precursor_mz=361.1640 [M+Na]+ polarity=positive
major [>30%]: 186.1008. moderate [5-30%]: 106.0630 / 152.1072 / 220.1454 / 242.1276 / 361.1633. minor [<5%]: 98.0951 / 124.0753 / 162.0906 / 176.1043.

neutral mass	338.1743
candidate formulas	C19H22N4O2 (+1.5 ppm), C15H27FO7 (+2.1 ppm), C14H20F2N8 (-9.2 ppm); 39 CHNOPSFCl formulas within 10 ppm
formula	C19H22N4O2
rdbe	11
smiles	CC(Oc1ccccc1C#N)C(=O)N1CCCCC1Cn1cccn1
instrument	Bruker timsTOF Pro 2
collision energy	40 eV
ccs	181.2
